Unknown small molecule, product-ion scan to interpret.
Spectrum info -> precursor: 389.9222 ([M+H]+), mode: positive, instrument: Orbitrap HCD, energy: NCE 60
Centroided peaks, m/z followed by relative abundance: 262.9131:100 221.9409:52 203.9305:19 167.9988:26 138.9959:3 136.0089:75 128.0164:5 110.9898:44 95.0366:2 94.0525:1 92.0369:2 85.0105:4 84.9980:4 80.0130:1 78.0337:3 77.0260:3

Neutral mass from [M+H]+: 389.9222 - 1.0073 = 388.9149 Da.
The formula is C11H8IN3OS2 (-1.1 ppm, RDBE 9).
Diagnostic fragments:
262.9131 C6H4IN2S+, loss of C5H5NOS
203.9305 C5H3IN+, loss of C6H6N2OS2
136.0089 C6H4N2S+, loss of C5H5INOS
128.0164 C5H6NOS+, loss of C6H3IN2S
110.9898 C5H3OS+, loss of C6H6IN3S
85.0105 C4H5S+, loss of C7H4IN3OS
Fragment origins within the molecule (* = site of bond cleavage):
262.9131 *C(=S)Nc1ccc(I)cn1
203.9305 *c1ccc(I)cn1
136.0089 *C(=S)Nc1ccc(*)cn1
128.0164 *NC(=O)c1cccs1
Verdict: O=C(NC(=S)Nc1ccc(I)cn1)c1cccs1 (formula C11H8IN3OS2).
